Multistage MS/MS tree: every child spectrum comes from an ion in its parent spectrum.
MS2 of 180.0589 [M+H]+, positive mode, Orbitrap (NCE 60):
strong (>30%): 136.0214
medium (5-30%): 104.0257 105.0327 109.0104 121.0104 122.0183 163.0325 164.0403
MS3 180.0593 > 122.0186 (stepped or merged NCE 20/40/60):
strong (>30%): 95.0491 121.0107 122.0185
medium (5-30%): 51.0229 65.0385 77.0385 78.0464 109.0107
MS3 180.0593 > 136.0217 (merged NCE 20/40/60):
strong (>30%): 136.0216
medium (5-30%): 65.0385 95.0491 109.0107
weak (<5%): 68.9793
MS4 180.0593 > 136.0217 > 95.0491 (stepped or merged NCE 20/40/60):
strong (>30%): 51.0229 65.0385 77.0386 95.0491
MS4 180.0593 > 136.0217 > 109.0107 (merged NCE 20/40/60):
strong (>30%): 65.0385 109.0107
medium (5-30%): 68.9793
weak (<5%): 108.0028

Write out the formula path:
C8H10N3S+ -(CH4N2)-> C7H6NS+ -(CHN)-> C6H5S+
FORMULA	C8H9N3S
SMILES	Cn1c(=NN)sc2ccccc21
NAME	Besthorn's hydrazone
